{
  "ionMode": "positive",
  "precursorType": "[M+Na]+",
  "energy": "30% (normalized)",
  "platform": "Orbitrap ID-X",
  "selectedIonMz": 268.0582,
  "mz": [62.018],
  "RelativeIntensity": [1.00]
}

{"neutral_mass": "245.0688", "candidate_formulas": "C13H11NO4 (+0.7 ppm), C6H17ClN3O3P (-2.6 ppm), C7H17Cl2N3O2 (-3.3 ppm), C8H12ClN5O2 (+4.2 ppm), C14H7N5 (-4.8 ppm); 10 CHNOPSFCl formulas within 5 ppm", "formula": "C13H11NO4"}
